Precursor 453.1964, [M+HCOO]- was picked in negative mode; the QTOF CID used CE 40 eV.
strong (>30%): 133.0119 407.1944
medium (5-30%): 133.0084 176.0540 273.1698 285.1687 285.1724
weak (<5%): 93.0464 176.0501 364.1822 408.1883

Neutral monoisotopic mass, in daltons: 408.1984. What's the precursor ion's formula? C24H29N4O3S-. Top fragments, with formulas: 407.1944 C23H27N4OS-, 176.0540 C10H10NS-, 133.0119 C8H5S-, 93.0464 C5H5N2-. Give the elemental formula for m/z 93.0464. C5H5N2-. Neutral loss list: CH2O2 (formic acid from the adduct) to 407.1944. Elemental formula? C23H28N4OS. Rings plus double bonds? 12. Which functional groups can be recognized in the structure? aniline nitrogen, urea, benzene ring, pyridine, piperidine, thiophene. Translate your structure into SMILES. CC(NC(=O)NCCC1CCN(c2ccncc2)CC1)c1cc2ccccc2s1.
